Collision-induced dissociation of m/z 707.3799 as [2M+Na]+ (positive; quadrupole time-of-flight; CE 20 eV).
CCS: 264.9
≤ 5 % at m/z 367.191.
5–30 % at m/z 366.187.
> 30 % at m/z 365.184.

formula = C20H26N2O3
fragments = 365.184 C20H26N2NaO3+
